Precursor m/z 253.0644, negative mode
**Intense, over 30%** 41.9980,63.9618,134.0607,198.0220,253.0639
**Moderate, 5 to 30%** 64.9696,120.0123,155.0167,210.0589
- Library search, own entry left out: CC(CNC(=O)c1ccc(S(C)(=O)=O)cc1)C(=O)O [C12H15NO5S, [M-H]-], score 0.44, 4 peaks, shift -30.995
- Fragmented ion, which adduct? [M-H]-
- Top-ranked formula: C11H14N2O3S
- 2D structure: Cc1ccc(S(=O)(=O)NC2CC2)cc1C(N)=O
- Instrument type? Orbitrap ID-X
- CE: stepped or merged NCE 20/30/60
